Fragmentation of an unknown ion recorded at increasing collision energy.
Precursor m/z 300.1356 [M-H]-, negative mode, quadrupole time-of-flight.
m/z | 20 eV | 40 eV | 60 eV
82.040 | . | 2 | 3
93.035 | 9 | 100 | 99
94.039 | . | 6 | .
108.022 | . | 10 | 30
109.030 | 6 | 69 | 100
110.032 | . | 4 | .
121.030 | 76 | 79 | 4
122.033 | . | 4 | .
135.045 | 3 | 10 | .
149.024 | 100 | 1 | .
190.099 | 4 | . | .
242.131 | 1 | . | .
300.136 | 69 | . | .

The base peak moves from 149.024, C8H5O3-, at the lowest energy to 109.030, C6H5O2-, at the highest.
{"fragments": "149.024 C8H5O3-; 135.045 C8H7O2-; 121.030 C7H5O2-; 109.030 C6H5O2-; 108.022 C4H2N3O-; 93.035 C6H5O-", "formula": "C16H19N3O3", "smiles": "CC(C)Cn1nccc1NC(=O)C1COc2ccccc2O1"}
